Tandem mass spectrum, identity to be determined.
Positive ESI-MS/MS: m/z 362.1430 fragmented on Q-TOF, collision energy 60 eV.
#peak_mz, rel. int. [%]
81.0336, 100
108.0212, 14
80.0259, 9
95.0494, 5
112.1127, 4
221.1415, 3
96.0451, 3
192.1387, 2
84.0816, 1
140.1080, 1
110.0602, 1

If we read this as [M+H]+, the neutral should be 362.1430 - 1.0073 = 361.1357 Da.
Candidates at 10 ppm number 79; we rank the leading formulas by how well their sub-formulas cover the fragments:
C12H23N7O2S2 +0.7 ppm, 100%
C19H23NO4S +2.6 ppm, 100%
C11H19N7O7 +3.1 ppm, 100%
C15H23NO9 -4.3 ppm, 100%
C19H23NO4S and C11H19N7O7 tie on the fragments. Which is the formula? C19H23NO4S (+2.6 ppm, RDBE 9).
Main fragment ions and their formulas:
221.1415 C13H19NO2+, loss of C6H5O2S
112.1127 C7H14N+, loss of C12H10O4S
108.0212 C6H4O2+, loss of C13H20NO2S
95.0494 C6H7O+, loss of C13H17NO3S
81.0336 C5H5O+, loss of C14H19NO3S
80.0259 C5H4O+, loss of C14H20NO3S
Bond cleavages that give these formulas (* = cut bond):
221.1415 *Cc1ccc(C(=O)N2CCCCCCC2)o1
112.1127 *N1CCCCCCC1
108.0212 *Cc1ccc(C(*)=O)o1
81.0336 *Cc1ccc(*)o1
The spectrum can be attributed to 1-{5-[(benzenesulfonyl)methyl]furan-2-carbonyl}azocane, C19H23NO4S, C1CCCCCN(C(=O)c2ccc(CS(=O)(=O)c3ccccc3)o2)C1.
